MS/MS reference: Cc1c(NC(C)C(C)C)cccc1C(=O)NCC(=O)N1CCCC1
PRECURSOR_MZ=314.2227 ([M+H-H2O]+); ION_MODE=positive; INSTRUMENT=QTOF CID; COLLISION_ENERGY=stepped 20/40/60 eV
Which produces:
70.0653=0.09 [C4H8N+]
84.0805=0.91 [C5H10N+]
112.0769=1.00 [C6H10NO+]
113.0717=0.08 [C5H9N2O+]
132.0691=0.03 [C8H8N2+]
314.2183=0.39
Collision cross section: 189.3
